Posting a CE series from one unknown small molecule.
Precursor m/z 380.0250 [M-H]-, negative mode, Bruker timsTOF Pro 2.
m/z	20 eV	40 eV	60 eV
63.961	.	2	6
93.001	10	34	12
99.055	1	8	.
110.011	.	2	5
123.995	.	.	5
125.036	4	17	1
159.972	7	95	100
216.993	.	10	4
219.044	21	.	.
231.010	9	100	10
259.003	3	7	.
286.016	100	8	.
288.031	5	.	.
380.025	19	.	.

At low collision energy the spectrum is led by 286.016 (C11H10Cl2N3O2-); at high energy, 159.972 (C6H4Cl2N-) takes over.
Can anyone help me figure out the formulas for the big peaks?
286.016 C11H10Cl2N3O2-, 231.010 C9H9Cl2N2O-, 219.044 C7H11N2O4S-, 216.993 C8H7Cl2N2O-, 159.972 C6H4Cl2N-, 125.036 C5H5N2O2-, 93.001 C2H5O2S-
What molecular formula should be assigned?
C13H17Cl2N3O4S
Q: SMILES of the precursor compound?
C(NS(=O)(=O)CC)C(=O)N(C)CC(=O)Nc1ccc(Cl)c(Cl)c1
Compound:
N-{[(3,4-dichlorophenyl)carbamoyl]methyl}-2-ethanesulfonamido-N-methylacetamide
